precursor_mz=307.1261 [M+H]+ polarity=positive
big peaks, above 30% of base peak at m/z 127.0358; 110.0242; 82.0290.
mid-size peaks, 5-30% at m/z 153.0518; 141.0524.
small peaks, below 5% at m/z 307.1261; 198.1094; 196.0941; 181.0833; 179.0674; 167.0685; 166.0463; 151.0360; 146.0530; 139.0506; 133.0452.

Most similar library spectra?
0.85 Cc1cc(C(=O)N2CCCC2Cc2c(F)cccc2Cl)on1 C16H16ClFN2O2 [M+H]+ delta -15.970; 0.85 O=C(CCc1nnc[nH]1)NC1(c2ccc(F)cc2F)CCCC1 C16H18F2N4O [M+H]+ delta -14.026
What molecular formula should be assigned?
C16H16F2N2O2
Major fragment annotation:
181.0833 C11H11F2+, 153.0518 C9H7F2+, 141.0524 C8H7F2+, 139.0506 C6H7N2O2+, 133.0452 C9H6F+, 127.0358 C7H5F2+, 110.0242 C5H4NO2+, 82.0290 C4H4NO+
RDB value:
9
Enter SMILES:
Cc1cc(C(=O)N2CCCC(c3cc(F)ccc3F)C2)on1
Name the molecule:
3-(2,5-difluorophenyl)-1-(3-methyl-1,2-oxazole-5-carbonyl)piperidine
Instrument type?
Bruker timsTOF Pro 2
Collision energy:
40 eV
CCS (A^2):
166.7
